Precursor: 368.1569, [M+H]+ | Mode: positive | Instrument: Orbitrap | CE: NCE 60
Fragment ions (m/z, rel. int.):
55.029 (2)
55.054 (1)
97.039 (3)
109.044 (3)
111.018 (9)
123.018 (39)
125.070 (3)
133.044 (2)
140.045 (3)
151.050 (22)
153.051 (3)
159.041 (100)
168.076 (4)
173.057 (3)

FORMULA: C18H20F3N3O2
GROUPS: amide; benzene ring; pyrazole; trifluoromethyl
SMILES: CC(C)C(NC(=O)c1cnn2c1OCCC2)c1cccc(C(F)(F)F)c1
